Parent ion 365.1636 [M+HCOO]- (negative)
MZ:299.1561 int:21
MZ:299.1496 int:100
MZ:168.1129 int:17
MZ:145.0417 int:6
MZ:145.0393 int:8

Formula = C16H21FN4O2
Fragments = 299.1496 C16H19N4O2-, 168.1129 C8H14N3O-, 145.0393 C8H5N2O-
Smiles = COCCN1CCC(NC(=O)NCc2cc(C#N)ccc2F)C1
Instrument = Bruker timsTOF Pro 2
Collision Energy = 20 eV
Ccs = 191.3
